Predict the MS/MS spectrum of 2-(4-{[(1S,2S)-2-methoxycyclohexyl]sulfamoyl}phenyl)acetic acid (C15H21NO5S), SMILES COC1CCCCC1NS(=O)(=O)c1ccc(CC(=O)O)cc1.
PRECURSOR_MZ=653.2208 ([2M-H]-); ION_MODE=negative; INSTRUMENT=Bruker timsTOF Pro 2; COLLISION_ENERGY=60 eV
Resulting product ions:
mz 63.9634 intens 33 "O2S-"
mz 78.9742 intens 108 "HNO2S-"
mz 90.0478 intens 23 "C7H6-"
mz 112.0768 intens 20 "C6H10NO-"
mz 154.0096 intens 684 "C7H6O2S-"
mz 161.0515 intens 26 "C6H11NO2S-"
mz 169.0200 intens 20 "C7H7NO2S-"
mz 218.1556 intens 29
mz 282.1173 intens 1000 "C14H20NO3S-"
Collision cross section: 239.2
